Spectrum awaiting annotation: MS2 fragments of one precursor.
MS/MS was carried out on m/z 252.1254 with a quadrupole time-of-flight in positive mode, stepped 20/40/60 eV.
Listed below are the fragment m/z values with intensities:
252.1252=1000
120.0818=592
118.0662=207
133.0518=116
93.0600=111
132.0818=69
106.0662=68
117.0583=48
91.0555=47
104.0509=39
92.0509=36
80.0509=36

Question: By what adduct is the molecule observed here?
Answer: [M+H]+
Question: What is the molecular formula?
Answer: C14H13N5
Question: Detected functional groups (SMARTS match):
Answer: aniline nitrogen; nitrile; pyridine; pyrrolidine
Question: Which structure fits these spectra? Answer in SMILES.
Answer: N#Cc1cnc(N2CCC(c3ccncc3)C2)cn1
